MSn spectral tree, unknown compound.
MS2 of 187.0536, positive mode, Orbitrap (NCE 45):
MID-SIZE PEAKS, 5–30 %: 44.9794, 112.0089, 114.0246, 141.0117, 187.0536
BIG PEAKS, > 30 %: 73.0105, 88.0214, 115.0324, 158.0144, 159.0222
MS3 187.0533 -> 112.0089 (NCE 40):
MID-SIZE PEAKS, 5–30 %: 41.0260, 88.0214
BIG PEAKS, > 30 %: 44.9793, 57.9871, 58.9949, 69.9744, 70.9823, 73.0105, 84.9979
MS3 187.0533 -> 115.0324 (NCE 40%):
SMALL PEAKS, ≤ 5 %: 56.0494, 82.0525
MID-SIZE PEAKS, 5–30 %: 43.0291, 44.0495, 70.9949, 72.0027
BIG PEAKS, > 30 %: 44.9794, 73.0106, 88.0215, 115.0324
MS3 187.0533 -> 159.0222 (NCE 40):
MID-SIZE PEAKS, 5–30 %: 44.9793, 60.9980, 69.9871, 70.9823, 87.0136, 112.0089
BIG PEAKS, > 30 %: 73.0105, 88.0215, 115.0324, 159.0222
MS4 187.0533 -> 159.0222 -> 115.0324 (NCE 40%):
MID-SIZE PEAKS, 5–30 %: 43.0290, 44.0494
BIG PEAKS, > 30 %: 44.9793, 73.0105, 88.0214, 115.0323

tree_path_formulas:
C7H11N2O2S+ -(C3H7O2)-> C4H4N2S+
C7H11N2O2S+ -(C3H4O2)-> C4H7N2S+
C7H11N2O2S+ -(C2H4)-> C5H7N2O2S+ -(CO2)-> C4H7N2S+
Question: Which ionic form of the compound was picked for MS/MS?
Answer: [M+H]+
Question: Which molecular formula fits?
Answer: C7H10N2O2S
Question: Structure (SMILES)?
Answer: CCNc1nc(C)c(C(=O)O)s1
